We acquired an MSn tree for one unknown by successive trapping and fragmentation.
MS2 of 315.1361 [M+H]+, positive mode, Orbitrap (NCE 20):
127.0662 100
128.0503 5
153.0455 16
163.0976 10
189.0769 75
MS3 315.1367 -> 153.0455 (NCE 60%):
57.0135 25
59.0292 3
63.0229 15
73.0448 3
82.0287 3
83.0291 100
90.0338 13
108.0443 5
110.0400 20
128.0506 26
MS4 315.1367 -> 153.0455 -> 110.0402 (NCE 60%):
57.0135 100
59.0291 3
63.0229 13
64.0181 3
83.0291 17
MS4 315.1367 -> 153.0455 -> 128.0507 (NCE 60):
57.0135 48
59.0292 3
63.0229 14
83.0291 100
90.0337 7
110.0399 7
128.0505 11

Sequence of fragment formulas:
C15H16FN6O+ -(C8H10N4)-> C7H6FN2O+ -(CHNO)-> C6H5FN+
Question: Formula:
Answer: C15H15FN6O
Question: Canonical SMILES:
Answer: Cc1nn(C)c2ncc(NC(=O)NCc3ncccc3F)cc12
